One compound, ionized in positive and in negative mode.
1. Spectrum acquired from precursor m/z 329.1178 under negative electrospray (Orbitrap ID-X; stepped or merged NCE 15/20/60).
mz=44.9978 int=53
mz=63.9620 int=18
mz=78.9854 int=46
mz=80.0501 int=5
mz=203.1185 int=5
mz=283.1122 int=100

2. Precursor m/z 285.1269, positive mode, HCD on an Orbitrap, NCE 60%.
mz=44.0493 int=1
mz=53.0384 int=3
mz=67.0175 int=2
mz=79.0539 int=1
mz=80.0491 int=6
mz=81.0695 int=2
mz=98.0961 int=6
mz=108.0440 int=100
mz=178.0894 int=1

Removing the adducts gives 284.1196 from 329.1178 as [M+HCOO]-, 284.1196 from 285.1269 as [M+H]+.
- Molecular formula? C13H20N2O3S
- Product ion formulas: from the [M+HCOO]- precursor, 283.1122 C13H19N2O3S-; 203.1185 C12H15N2O-; 80.0501 C5H6N-; 78.9854 CH3O2S-; 63.9620 O2S-
- Annotated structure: Cc1[nH]ccc1C(=O)N1CCCC(S(C)(=O)=O)CC1
